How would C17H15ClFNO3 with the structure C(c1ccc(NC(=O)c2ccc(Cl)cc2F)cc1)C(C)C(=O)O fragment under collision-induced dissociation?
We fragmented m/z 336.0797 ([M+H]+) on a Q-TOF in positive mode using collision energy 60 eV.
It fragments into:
>30%: 128.991 [C6H3ClF+]	156.986 [C7H3ClFO+]
5-30%: 107.049	108.984 [C6H2Cl+]
Ion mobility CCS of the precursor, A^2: 179.1
